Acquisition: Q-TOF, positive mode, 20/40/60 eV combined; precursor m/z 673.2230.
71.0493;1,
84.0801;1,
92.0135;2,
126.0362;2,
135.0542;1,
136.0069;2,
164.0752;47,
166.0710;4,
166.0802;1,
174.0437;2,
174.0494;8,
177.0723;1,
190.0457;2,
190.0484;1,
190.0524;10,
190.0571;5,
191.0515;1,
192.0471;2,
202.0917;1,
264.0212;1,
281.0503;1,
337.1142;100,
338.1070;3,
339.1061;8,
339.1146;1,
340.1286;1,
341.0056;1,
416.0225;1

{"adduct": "[2M+H]+", "neutral_mass": "336.1068", "formula": "C12H18F2N4O3S", "groups": "sulfone; urea; pyrazole", "smiles": "c1(NC(=O)N2CCS(=O)(=O)CC(C)C2)cnn(CC(F)F)c1", "name": "N-[1-(2,2-difluoroethyl)-1H-pyrazol-4-yl]-6-methyl-1,1-dioxo-1lambda6,4-thiazepane-4-carboxamide"}
